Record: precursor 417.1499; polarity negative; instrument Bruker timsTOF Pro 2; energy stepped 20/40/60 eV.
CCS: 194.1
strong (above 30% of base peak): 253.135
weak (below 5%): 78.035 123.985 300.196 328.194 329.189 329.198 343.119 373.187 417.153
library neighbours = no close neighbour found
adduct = [M+HCOO]-
neutral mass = 372.1508
formula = C20H24N2O3S
fragments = 253.135 C16H17N2O-
smiles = O=C(CC(C)c1ccccc1)N(Cc1cccnc1)C1CCS(=O)(=O)C1
